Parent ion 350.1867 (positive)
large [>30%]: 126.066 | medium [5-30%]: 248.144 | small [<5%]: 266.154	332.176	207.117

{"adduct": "[M+H]+", "neutral_mass": "349.1790", "candidate_formulas": "C12H25FN7O2P (+0.8 ppm), C21H23N3O2 (+1.1 ppm), C16H26F3N3S (-1.5 ppm), C19H28NO3P (-3.6 ppm); 21 CHNOPSFCl formulas within 5 ppm", "formula": "C21H23N3O2", "fragments": "266.154 C18H20NO+, 248.144 C18H18N+, 126.066 C5H8N3O+", "smiles": "Cc1noc(CN2CCC(O)(c3ccc(-c4ccccc4)cc3)CC2)n1", "instrument": "Orbitrap ID-X", "collision_energy": "NCE 20"}
